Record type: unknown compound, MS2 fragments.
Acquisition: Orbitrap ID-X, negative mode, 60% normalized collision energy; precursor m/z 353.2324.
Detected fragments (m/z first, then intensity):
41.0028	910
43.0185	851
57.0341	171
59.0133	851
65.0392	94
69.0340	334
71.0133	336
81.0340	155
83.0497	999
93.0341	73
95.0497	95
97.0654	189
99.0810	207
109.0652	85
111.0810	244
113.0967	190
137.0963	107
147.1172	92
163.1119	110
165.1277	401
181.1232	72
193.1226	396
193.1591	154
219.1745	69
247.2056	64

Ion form [M-H]-; neutral M computed as 353.2324 + 1.0073 = 354.2397.
A 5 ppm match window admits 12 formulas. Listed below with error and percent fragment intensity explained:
C21H35FOS +1.2 ppm, 77%
C20H34O5 -2.7 ppm, 100%
C16H30N6O3 +4.9 ppm, 99%
Most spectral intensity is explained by C20H34O5; it sits at -2.7 ppm with RDBE 4.
Working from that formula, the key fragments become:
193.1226 C12H17O2-, loss of C8H16O3
165.1277 C11H17O-, loss of C9H16O4
111.0810 C7H11O-, loss of C13H22O4
83.0497 C5H7O-, loss of C15H26O4
71.0133 C3H3O2-, loss of C17H30O3
69.0340 C4H5O-, loss of C16H28O4
59.0133 C2H3O2-, loss of C18H30O3; acetate or sugar cross-ring ion
43.0185 C2H3O-, loss of C18H30O4
41.0028 C2HO-, loss of C18H32O4
Can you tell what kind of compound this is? Eicosanoids
Answer: (Z)-7-[(1R,3R,5S)-3,5-dihydroxy-2-[(E,3S)-3-hydroxyoct-1-enyl]cyclopentyl]hept-5-enoic acid; C20H34O5; C(CC)CCC(O)C=CC1C(O)CC(O)C1CC=CCCCC(=O)O
